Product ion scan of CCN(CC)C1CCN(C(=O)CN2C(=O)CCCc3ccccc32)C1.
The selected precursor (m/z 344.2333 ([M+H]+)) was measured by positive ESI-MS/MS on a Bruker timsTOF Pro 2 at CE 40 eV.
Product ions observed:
**Strong** 146.0970,174.0921
**Medium** 118.0654,143.1549,202.0869
**Weak** 115.1235,131.0731
